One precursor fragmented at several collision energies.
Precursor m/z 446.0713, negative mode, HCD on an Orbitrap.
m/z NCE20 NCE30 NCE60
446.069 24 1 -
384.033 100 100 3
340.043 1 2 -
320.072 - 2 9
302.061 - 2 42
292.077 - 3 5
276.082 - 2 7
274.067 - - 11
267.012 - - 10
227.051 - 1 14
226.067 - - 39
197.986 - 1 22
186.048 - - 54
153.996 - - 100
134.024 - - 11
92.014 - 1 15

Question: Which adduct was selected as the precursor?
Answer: [M-H]-
Question: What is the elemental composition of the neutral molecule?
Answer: C21H18FNO7S
Question: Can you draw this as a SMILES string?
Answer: O=C(OCCO)c1ccc(NS(=O)(=O)c2cccc(-c3cc(F)ccc3O)c2)cc1O
